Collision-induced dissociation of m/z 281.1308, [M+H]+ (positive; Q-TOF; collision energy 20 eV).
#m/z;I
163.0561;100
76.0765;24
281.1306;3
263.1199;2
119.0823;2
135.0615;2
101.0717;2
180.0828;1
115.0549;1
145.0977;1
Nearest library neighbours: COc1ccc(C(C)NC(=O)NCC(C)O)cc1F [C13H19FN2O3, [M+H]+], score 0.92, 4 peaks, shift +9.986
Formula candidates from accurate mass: C9H21ClN6S (-0.6 ppm), C14H17FN2O3 (+4.3 ppm), C14H17F5 (-5.4 ppm), C22H16 (-6.0 ppm), C7H20N8S2 (-6.1 ppm); 25 CHNOPSFCl formulas within 10 ppm
Anyone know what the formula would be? C14H17FN2O3
Can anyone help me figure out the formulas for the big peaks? 163.0561 C10H8FO+; 76.0765 C3H10NO+
Report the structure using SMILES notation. CC(O)CNC(=O)NC(C)c1cc2cccc(F)c2o1
